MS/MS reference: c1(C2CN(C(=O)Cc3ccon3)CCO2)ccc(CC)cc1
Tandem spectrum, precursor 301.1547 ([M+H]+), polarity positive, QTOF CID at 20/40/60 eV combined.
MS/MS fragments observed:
mass                      Relative intensity [%]    assignment
=============================================================================
82.0293                   28                        C4H4NO+
91.0544                   16                        C7H7+
105.0702                  12                        C8H9+
109.0399                  12                        C5H5N2O+
115.0545                  10                        C9H7+
117.0702                  17                        C9H9+
119.0859                  12                        C9H11+
129.0699                  15                        C10H9+
130.0660                  35                        C9H8N+
132.0814                  30                        C9H10N+
144.0810                  15                        C10H10N+
145.0907                  20                        C10H11N+
147.1044                  21                        C10H13N+
153.0662                  100                       C7H9N2O2+
154.0502                  18                        C7H8NO3+
174.1279                  25                        C12H16N+
192.1386                  88                        C12H18NO+
283.1442                  38                        C17H19N2O2+
301.1548                  40                        C17H21N2O3+
Ion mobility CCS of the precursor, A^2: 173.3
